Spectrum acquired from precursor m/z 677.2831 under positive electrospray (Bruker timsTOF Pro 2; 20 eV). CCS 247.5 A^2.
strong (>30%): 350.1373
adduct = [2M+Na]+
formula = C19H21NO4
precursor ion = C38H42N2NaO8+
